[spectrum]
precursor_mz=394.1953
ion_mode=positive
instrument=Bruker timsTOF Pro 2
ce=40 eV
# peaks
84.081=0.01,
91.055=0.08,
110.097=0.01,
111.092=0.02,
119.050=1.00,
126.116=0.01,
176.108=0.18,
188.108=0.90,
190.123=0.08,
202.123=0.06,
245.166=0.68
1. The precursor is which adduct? [M+H]+
2. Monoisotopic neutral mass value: 393.1875
3. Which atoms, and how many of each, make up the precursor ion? C23H28N3OS+
4. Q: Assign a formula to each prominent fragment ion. 245.166 C15H21N2O+; 188.108 C12H14NO+; 119.050 C8H7O+
5. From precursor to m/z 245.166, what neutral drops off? C8H7NS
6. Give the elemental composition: C23H27N3OS
7. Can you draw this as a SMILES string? Cc1cccc(C(=O)N2CCCN(C(C)Cc3nc4ccccc4s3)CC2)c1
